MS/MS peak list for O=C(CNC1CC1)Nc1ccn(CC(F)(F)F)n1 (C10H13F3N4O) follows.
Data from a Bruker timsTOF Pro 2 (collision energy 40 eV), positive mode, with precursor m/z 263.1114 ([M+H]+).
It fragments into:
above 30% of base peak | 70.0654,146.0531,166.0591,206.0903
5-30% | 83.0479,96.0557,123.0791,151.0487,165.0515,176.0448,178.0588
below 5% | 191.0663
Collision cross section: 153.5
